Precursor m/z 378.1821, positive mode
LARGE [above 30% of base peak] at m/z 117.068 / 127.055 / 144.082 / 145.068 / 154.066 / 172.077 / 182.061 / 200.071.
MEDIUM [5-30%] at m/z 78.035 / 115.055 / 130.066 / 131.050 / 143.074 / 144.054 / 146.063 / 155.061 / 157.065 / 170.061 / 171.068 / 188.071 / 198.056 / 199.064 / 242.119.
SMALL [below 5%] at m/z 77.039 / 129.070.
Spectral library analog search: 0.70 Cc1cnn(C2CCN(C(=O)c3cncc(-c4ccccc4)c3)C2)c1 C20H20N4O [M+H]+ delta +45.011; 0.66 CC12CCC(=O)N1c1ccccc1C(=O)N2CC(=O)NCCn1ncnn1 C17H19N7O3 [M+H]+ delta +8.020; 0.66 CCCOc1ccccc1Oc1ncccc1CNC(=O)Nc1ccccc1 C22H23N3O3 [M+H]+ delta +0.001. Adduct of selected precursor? [M+H]+. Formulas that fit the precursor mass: C11H26ClF2N7O3 (-1.5 ppm), C22H23N3O3 (+2.3 ppm), C14H28ClN7OS (-4.3 ppm), C18H27F3NO2P (+4.4 ppm), C19H25ClFN5 (-9.1 ppm); 73 CHNOPSFCl formulas within 10 ppm. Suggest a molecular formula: C22H23N3O3. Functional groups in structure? urea; benzene ring; pyridine. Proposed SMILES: CCCOc1ccc(Oc2ncccc2CNC(=O)Nc2ccccc2)cc1. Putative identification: 1-phenyl-3-{[2-(4-propoxyphenoxy)pyridin-3-yl]methyl}urea. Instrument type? Bruker timsTOF Pro 2. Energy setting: 60 eV. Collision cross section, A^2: 203.3.
